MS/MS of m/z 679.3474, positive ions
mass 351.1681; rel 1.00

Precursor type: [2M+Na]+. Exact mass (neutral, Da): 328.1787. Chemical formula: C19H24N2O3. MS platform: Bruker timsTOF Pro 2. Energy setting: 40 eV. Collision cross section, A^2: 255.1.
